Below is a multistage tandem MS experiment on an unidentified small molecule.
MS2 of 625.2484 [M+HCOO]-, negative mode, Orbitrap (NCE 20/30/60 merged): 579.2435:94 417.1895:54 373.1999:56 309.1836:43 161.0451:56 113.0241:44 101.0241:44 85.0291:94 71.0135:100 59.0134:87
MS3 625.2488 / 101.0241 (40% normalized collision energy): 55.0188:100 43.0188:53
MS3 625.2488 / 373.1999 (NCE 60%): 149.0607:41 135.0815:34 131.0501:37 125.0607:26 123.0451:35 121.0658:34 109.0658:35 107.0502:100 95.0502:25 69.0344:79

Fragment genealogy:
C30H41O14-, minus C26H36O11 gives C4H5O3-
C30H41O14-, minus C8H12O9 gives C22H29O5-
What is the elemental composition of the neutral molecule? C29H40O12. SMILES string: CC12CCC3C(CCC4(OC5OC(CO)C(O)C(O)C5O)C5OC5CCC34O)C1(O)CC(O)C2c1ccc(=O)oc1.
